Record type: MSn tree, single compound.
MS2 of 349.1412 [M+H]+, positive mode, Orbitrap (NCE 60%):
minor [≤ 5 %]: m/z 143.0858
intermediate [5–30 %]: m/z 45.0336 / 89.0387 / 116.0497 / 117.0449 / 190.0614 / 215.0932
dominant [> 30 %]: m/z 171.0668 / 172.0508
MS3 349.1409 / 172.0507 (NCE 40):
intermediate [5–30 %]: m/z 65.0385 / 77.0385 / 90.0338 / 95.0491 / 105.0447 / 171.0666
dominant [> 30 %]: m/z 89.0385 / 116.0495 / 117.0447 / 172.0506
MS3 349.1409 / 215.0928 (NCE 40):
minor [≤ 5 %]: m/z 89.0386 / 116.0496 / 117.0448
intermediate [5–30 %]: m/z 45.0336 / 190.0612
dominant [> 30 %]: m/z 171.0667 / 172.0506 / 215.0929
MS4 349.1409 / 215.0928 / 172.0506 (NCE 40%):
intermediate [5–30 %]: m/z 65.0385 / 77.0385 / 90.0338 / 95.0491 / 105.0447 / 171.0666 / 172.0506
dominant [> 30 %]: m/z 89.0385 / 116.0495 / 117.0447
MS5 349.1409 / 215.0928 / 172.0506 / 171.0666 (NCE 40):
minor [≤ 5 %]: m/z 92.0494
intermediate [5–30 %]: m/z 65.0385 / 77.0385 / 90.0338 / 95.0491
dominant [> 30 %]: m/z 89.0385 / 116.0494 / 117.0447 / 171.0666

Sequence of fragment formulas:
C18H17N6O2+, minus C9H11N3O gives C9H6N3O+
C18H17N6O2+, minus C7H6N2O gives C11H11N4O+, minus C2H5N gives C9H6N3O+
Formula	C18H16N6O2
Smiles	O=C(NCCn1cc(-c2ccco2)cn1)c1cnn(-c2ccccc2)n1
